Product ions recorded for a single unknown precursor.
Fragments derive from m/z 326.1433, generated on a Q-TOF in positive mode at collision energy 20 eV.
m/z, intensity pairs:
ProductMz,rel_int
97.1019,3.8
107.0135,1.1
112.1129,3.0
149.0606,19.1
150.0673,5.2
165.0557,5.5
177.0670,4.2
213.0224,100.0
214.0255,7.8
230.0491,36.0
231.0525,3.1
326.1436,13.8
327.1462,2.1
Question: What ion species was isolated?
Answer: [M+H]+
Question: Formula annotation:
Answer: C16H23NO4S
Question: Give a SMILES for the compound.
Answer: O=S(=O)(NCC1CCCCC1)c1ccc2c(c1)OCCCO2
